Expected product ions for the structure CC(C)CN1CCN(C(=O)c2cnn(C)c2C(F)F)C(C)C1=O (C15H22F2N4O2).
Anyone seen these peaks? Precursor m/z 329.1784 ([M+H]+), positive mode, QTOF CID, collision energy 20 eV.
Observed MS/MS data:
100.1128	21	C6H14N+
141.0468	28
159.0373	463	C6H5F2N2O+
202.0797	58	C8H10F2N3O+
258.1423	91	C12H18F2N3O+
301.1837	32	C14H23F2N4O+
309.1729	999	C15H22FN4O2+
329.1795	94	C15H23F2N4O2+
CCS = 174.9
